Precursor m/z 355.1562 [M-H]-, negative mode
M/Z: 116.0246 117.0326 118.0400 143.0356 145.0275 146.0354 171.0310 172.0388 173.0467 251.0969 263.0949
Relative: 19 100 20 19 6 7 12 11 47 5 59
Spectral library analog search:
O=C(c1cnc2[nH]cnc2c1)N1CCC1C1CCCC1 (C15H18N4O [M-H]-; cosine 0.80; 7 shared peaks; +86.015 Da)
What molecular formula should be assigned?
C22H20N4O
SMILES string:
O=C(c1cnc2[nH]cnc2c1)N(CCc1ccccc1)Cc1ccccc1
Which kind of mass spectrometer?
Bruker timsTOF Pro 2
Which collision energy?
60 eV
Collision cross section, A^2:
193.0
